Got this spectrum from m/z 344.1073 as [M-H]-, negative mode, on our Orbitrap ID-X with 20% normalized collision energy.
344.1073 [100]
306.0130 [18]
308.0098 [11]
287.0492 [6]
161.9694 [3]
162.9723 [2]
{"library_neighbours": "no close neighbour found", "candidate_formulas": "C17H19N3O3S (-0.4 ppm), C15H21FNO5P (+1.3 ppm), C14H23ClF3NOS (+1.4 ppm), C17H16F5NO (-1.8 ppm), C18H20NO4P (+4.6 ppm); 35 CHNOPSFCl formulas within 5 ppm", "formula": "C17H19N3O3S", "fragments": "287.0492 C14H11N2O3S-", "smiles": "CCN1CCc2nc(NC(=O)c3ccc(C(=O)OC)cc3)sc2C1", "name": "METHYL 4-({5-ETHYL-4H,5H,6H,7H-[1,3]THIAZOLO[5,4-C]PYRIDIN-2-YL}CARBAMOYL)BENZOATE"}
